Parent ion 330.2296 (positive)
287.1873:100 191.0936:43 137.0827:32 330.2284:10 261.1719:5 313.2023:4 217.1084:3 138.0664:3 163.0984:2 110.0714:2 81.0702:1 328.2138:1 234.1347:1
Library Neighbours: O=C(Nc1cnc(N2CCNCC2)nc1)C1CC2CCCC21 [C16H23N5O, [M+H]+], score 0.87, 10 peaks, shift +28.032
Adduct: [M+H]+
Formula: C18H27N5O
Rdbe: 8
Smiles: O=C(Nc1cnc(N2CCNCC2)nc1)C1CC2(CCCCC2)C1
Name: N-[2-(piperazin-1-yl)pyrimidin-5-yl]spiro[3.5]nonane-2-carboxamide
Instrument: Bruker timsTOF Pro 2
Collision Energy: 40 eV
Ccs: 195.7
